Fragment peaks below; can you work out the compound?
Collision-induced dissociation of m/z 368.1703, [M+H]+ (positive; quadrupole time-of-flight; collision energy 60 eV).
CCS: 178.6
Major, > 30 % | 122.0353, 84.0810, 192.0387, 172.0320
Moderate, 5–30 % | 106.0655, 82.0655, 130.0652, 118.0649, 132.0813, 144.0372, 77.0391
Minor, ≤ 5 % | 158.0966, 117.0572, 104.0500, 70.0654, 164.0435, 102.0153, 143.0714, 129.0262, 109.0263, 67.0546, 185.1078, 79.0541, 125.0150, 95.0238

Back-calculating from [M+H]+, 368.1703 - 1.0073 yields a neutral mass of 367.1630 Da.
Formula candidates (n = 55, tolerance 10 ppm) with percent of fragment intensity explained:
C13H22N9O2P -1.0 ppm, 100%
C17H20F3N5O +2.8 ppm, 100%
C19H26FNO3S +3.5 ppm, 98%
C19H21N5O3 -3.9 ppm, 98%
C10H23FN9O3P -4.2 ppm, 100%
In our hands C17H20F3N5O and C13H22N9O2P covered the product ions equally; we went with C17H20F3N5O (+2.8 ppm, RDBE 9).
Assigned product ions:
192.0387 C6H5F3N3O+, loss of C11H16N2
172.0320 C6H4F2N3O+, loss of C11H17FN2
122.0353 C5H4N3O+, loss of C12H17F3N2
106.0655 C7H8N+, loss of C10H13F3N4O
84.0810 C5H10N+, loss of C12H11F3N4O; tetrahydropyridinium (piperidine type)
Record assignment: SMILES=O=C(Nc1ccn(CC(F)(F)F)n1)N1CCCC(Nc2ccccc2)C1; formula=C17H20F3N5O
